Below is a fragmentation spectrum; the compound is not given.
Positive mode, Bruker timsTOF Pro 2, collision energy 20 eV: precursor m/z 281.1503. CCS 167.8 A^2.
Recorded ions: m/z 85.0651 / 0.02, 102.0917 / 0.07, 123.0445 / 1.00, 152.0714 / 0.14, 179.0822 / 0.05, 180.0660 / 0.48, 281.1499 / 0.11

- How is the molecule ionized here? [M+H]+
- Neutral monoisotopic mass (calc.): 280.1423
- Determine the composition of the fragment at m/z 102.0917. C5H12NO+
- Interpret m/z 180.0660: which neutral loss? C5H11NO
- Formula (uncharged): C14H20N2O4
- From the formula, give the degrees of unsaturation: 6
- Which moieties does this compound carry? amide, furan
- Inferred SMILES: Cc1cc(C(=O)NCC(=O)NC2(C)CCOC2)c(C)o1
